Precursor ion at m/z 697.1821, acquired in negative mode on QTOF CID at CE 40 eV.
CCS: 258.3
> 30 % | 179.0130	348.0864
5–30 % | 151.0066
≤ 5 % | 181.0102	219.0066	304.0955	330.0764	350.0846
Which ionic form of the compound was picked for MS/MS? [2M-H]-. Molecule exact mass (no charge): 349.0942. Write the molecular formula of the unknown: C15H16ClN5O3. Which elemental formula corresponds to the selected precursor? C30H31Cl2N10O6-. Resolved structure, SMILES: C1CCC(C(=O)O)N(C(=O)Cn2nnc(-c3ccc(Cl)cc3)n2)C1.
